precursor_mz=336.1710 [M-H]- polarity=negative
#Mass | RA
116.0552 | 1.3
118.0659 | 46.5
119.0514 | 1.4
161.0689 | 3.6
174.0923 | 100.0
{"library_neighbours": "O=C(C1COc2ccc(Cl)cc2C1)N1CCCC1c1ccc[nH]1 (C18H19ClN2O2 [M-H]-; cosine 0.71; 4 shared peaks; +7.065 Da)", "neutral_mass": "337.1790", "formula": "C20H23N3O2", "fragments": "174.0923 C11H12NO-; 118.0659 C8H8N-", "groups": "amide, urea, benzene ring", "smiles": "CCC(=O)Nc1ccc(C(C)NC(=O)N2Cc3ccccc3C2)cc1", "instrument": "Bruker timsTOF Pro 2", "collision_energy": "40 eV", "ccs": "199.2"}
